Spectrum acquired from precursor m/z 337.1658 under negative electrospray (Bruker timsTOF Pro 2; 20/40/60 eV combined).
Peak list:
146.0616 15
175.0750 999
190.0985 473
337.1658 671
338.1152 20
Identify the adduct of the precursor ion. [M-H]-. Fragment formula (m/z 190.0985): C10H12N3O-. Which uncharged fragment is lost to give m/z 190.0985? C9H9NO. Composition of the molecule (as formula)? C19H22N4O2. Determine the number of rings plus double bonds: 11. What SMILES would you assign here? Cc1nc2c(c(C)c1CC(=O)NC(C)c1ccccc1)c(=O)[nH]n2C.
